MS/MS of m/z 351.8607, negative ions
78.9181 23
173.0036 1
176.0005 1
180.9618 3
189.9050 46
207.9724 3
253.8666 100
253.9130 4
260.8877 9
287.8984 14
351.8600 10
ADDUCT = [M-H]-
FORMULA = C8H5BrClN3O2S2
FRAGMENTS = 253.8666 C5H2BrClNO2S-; 189.9050 C5H2BrClN-; 78.9181 Br-
GROUPS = sulfonamide, pyridine, thiazole, aryl chloride, aryl bromide
SMILES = O=S(=O)(Nc1nccs1)c1cnc(Cl)c(Br)c1
INSTRUMENT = Orbitrap ID-X
COLLISION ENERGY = NCE 30%
